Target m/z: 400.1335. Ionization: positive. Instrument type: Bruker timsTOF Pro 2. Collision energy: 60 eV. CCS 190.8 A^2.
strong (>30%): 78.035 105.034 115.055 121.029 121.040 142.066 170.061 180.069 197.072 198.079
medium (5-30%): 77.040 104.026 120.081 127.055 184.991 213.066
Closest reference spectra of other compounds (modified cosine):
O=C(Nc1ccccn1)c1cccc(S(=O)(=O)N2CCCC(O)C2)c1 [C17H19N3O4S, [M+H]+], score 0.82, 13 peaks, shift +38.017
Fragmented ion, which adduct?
[M+H]+
Monoisotopic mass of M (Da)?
399.1253
What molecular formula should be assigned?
C20H21N3O4S
Which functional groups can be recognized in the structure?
amide, alcohol, sulfonamide, benzene ring, pyridine, pyrrolidine
What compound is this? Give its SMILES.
O=C(Nc1ccccn1)c1cccc(S(=O)(=O)N2CC3CC4CC3C2C4O)c1
Give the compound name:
3-({2-hydroxy-4-azatricyclo[4.2.1.0,3,7]nonan-4-yl}sulfonyl)-N-(pyridin-2-yl)benzamide
